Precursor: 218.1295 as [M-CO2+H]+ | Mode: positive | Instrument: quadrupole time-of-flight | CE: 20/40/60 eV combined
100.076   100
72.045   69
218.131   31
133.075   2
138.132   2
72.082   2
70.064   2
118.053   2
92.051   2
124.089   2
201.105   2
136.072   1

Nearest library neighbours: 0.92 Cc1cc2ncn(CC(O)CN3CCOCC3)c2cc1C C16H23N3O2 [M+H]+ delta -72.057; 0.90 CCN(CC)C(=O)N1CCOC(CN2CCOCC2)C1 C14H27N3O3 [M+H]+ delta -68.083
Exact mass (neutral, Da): 261.1113
Possible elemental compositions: C8H18F3N3OS (-0.8 ppm), C13H15N3O3 (+2.7 ppm), C9H19F3NO2P (+5.8 ppm), C7H17F2N3O5 (-6.0 ppm), C13H18ClF2N (+9.5 ppm); 15 CHNOPSFCl formulas within 10 ppm
Proposed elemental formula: C13H15N3O3
Structural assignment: O=C(O)CCNC(=O)CCn1cnc2ccccc21
